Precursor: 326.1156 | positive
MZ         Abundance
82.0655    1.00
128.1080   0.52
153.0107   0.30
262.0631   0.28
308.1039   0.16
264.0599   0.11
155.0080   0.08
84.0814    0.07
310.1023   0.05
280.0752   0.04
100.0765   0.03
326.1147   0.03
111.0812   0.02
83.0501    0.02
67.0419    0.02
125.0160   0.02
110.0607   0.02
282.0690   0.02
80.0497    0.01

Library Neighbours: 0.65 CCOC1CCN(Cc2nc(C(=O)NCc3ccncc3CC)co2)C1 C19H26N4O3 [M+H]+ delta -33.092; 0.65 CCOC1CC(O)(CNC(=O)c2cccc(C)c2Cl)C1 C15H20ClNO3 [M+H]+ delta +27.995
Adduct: [M+H]+
Formula: C16H20ClNO4
Smiles: CCOC1CC(O)(CNC(=O)C2COc3ccc(Cl)cc32)C1
Name: 5-chloro-N-[(3-ethoxy-1-hydroxycyclobutyl)methyl]-2,3-dihydro-1-benzofuran-3-carboxamide
Instrument: Bruker timsTOF Pro 2
Collision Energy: 20 eV
Ccs: 175.8
